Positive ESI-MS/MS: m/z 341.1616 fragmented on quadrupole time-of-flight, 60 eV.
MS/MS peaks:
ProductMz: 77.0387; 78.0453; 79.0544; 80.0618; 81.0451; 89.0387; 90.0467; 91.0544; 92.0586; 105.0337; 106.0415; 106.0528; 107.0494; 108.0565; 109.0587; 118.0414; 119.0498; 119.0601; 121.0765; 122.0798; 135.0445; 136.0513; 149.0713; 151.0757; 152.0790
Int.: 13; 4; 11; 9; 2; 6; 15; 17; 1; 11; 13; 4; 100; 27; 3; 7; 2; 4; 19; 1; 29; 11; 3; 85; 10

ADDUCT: [M+H]+
FORMULA: C18H20N4O3
SMILES: COc1ccc(Cc2noc(C3CCn4ccnc4C3)n2)cc1OC
